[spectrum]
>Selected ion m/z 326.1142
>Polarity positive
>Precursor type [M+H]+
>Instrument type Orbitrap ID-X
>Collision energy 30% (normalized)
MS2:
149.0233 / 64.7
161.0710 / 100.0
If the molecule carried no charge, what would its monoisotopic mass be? 325.1063. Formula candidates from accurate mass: C10H20F4NO4P (+1.0 ppm), C17H15N3O4 (+2.1 ppm), C9H16F5N3O4 (+2.5 ppm); 27 CHNOPSFCl formulas within 5 ppm. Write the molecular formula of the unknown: C17H15N3O4. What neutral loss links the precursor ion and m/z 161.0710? C8H7NO3. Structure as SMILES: Cn1nc(CNC(=O)c2ccc3c(c2)OCO3)cc1-c1ccco1.
